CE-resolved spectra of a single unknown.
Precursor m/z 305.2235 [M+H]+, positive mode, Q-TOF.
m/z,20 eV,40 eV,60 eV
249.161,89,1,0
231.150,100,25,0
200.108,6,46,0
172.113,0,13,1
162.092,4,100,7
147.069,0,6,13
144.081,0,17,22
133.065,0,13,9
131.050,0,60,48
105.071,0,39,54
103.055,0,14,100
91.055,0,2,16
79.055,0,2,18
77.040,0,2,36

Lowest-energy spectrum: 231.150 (C14H19N2O+) on top. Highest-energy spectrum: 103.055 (C8H7+) on top.
1. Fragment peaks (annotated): 249.161 C14H21N2O2+, 231.150 C14H19N2O+, 200.108 C13H14NO+, 172.113 C12H14N+, 162.092 C10H12NO+, 147.069 C9H9NO+, 144.081 C10H10N+, 133.065 C9H9O+
2. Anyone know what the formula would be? C18H28N2O2
3. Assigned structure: CNC(=O)c1cccc(CCNC2CC(C)(C)OC2(C)C)c1
